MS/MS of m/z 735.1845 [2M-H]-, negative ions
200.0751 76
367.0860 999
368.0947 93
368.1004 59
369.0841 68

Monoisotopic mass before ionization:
368.0943
Molecular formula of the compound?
C18H16N4O3S
Connectivity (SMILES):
O=C(O)C1Cc2ccccc2CN1C(=O)c1cn(Cc2cccs2)nn1
Instrument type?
Bruker timsTOF Pro 2
Collision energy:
20 eV
Collision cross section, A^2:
259.0
